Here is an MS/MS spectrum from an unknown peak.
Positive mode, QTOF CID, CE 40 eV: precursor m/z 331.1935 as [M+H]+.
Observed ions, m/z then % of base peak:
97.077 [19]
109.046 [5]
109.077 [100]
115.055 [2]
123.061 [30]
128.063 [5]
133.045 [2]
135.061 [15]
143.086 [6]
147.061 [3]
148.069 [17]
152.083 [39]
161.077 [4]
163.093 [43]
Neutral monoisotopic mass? 330.1856
Formula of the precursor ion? C18H24FN4O+
Which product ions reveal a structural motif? 109.046 = fluorobenzyl
Proposed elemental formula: C18H23FN4O
Number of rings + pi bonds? 9
Structure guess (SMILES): Cc1cc(C(NC(=O)NCc2cnn(C)c2C)C2CC2)ccc1F
